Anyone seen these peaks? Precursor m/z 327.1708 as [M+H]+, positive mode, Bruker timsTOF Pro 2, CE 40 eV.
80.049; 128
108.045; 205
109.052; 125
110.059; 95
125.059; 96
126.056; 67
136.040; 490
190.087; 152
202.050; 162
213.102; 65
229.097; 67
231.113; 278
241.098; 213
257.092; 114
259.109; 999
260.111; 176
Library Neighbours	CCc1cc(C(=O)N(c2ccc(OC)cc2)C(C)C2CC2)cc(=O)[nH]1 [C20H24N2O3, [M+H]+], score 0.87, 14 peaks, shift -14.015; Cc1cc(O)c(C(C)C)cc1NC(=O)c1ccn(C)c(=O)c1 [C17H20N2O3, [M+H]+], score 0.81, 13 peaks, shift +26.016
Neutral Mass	326.1630
Formula	C19H22N2O3
Groups	amide, benzene ring, pyridine
Smiles	c1ccc(NC(=O)c2ccn(C)c(=O)c2)c(C)c1OC1CCCC1
